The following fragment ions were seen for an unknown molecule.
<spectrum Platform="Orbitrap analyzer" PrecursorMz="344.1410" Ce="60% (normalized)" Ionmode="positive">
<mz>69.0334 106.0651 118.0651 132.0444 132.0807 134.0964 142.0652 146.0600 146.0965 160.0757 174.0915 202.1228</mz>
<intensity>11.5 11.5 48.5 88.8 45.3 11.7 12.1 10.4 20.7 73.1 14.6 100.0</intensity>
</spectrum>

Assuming [M+H]+, what neutral mass results? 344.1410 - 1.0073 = 343.1337 Da.
Within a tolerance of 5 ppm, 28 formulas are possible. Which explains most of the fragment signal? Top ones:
C19H22NO3P 0.0 ppm, 100%
C20H22ClNO2 -0.5 ppm, 100%
C18H18FN3O3 +1.5 ppm, 100%
C15H19F2N3O4 -1.9 ppm, 100%
C21H17N3O2 +4.8 ppm, 100%
Spectrum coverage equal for C20H22ClNO2 and C21H17N3O2. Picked C20H22ClNO2, -0.5 ppm, RDBE 10.
How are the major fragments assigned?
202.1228 C13H16NO+, loss of C7H7ClO
174.0915 C11H12NO+, loss of C9H11ClO
160.0757 C10H10NO+, loss of C10H13ClO
146.0965 C10H12N+, loss of C10H11ClO2
142.0652 C10H8N+, loss of C10H15ClO2
134.0964 C9H12N+, loss of C11H11ClO2
132.0807 C9H10N+, loss of C11H13ClO2
132.0444 C8H6NO+, loss of C12H17ClO
118.0651 C8H8N+, loss of C12H15ClO2
Cleavage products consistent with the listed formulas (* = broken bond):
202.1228 *CCCC(=O)N1CCCc2ccccc21
174.0915 *CC(=O)N1CCCc2ccccc21
160.0757 *C(=O)N1CCCc2ccccc21
134.0964 *N1CCCc2ccccc21
Candidate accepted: Cc1cc(Cl)ccc1OCCCC(=O)N1CCCc2ccccc21, C20H22ClNO2.
